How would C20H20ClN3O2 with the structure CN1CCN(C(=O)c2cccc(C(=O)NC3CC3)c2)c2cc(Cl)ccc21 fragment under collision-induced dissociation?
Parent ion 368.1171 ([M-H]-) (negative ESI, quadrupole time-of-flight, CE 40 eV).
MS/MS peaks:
mz Abundance Ion
119.0484 10
133.0637 8
144.0455 6 C9H6NO-
151.0064 18 C7H4ClN2-
160.0759 32 C10H10NO-
165.0197 6 C8H6ClN2-
166.0311 7
181.0168 10 C8H6ClN2O-
181.0533 100 C9H10ClN2-
257.0532 6
266.0621 5
283.0624 13 C16H12ClN2O-
285.0709 6
285.0807 31 C16H14ClN2O-
311.0572 11 C17H12ClN2O2-
334.0771 5
Collision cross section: 193.5
